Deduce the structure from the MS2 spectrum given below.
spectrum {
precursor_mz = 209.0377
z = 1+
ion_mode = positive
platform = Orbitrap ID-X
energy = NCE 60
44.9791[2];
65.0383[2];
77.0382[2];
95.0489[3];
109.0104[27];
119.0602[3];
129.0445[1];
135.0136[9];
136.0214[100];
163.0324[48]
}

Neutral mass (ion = [M+H]+): 209.0377 - 1.0073 = 208.0304 Da.
Entry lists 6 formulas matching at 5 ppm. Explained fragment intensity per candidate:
C8H10ClFO3 +0.8 ppm, 3%
C9H8N2O2S -1.1 ppm, 100%
C7H10FO4P +1.7 ppm, 3%
C9H5F5 -3.5 ppm, 2%
C6H6F2N2O4 +4.1 ppm, 3%
Under C9H8N2O2S, m/z 136.0214 reads as C7H6NS+; under C8H10ClFO3 it has no valid formula.
Consensus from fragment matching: C9H8N2O2S (-1.1 ppm error, RDBE 7).
Breaking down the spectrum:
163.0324 C8H7N2S+, loss of formic acid (or H2O + CO) (CH2O2)
136.0214 C7H6NS+, loss of C2H3NO2
135.0136 C7H5NS+, loss of C2H4NO2
Verdict: O=C(O)CNc1nc2ccccc2s1 (formula C9H8N2O2S).
